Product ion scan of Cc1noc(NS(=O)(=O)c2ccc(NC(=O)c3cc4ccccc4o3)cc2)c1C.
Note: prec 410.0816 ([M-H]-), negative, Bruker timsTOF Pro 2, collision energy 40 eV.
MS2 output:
117.0348 100 [C8H5O-], 133.0409 6, 134.0245 5, 197.0030 80 [C7H5N2O3S-], 208.0775 4 [C14H10NO-], 228.0671 4, 235.0637 20, 236.0721 93 [C15H10NO2-], 252.0668 10, 261.0675 2, 265.0289 3 [C11H9N2O4S-], 288.0902 9, 300.0334 11 [C15H10NO4S-], 315.0444 55 [C15H11N2O4S-], 383.0710 14, 410.0807 2 [C20H16N3O5S-]
Ion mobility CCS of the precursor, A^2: 204.8
